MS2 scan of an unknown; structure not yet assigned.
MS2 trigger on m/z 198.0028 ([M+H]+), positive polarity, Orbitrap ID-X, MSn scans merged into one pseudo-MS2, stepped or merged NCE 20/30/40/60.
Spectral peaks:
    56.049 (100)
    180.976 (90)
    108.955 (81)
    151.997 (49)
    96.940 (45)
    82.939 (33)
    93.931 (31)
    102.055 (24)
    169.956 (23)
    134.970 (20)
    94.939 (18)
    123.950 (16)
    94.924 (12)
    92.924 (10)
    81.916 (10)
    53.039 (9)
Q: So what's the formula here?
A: C5H11NO2Se
Q: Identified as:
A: L-selenomethionine
Q: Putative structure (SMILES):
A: NC(CC[Se]C)C(=O)O
Q: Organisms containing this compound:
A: Homo sapiens, Allium sativum
